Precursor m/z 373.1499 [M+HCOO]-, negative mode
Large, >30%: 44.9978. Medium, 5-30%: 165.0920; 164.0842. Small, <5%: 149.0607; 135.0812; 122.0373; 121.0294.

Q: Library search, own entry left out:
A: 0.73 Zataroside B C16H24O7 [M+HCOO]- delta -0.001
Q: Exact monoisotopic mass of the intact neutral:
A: 328.1522
Q: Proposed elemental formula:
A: C16H24O7
Q: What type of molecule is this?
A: Terpene glycosides
Q: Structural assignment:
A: OC1C(O)C(CO)OC(Oc2cc(CO)ccc2C(C)C)C1O
Q: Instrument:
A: Orbitrap ID-X
Q: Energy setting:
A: 60% (normalized)
